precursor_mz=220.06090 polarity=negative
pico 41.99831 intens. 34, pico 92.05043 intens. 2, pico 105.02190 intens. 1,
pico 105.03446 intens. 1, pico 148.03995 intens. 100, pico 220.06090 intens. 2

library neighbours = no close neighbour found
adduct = [M-H]-
formula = C11H11NO4
fragments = 148.03995 C8H6NO2-, 41.99831 CNO-
smiles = Cc1ccc2oc(=O)n(CCC(=O)O)c2c1
instrument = Orbitrap ID-X, MSn scans merged into one pseudo-MS2
collision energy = merged NCE 15/20/40/60
